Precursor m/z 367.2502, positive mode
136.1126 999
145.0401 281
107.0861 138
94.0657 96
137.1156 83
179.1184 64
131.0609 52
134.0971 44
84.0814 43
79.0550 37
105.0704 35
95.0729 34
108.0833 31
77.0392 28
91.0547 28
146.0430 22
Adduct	[M+H]+
Formula	C22H30N4O
Precursor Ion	C22H31N4O+
Fragments	145.0401 C8H5N2O+; 136.1126 C9H14N+; 107.0861 C8H11+
Diagnostic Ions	84.0814 = tetrahydropyridinium (piperidine type), 77.0392 = phenyl
Smiles	CN(CC1CC12CCN(CCc1nc(-c3ccccc3)no1)CC2)C1CC1
Instrument	Bruker timsTOF Pro 2
Collision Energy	40 eV
Ccs	186.3
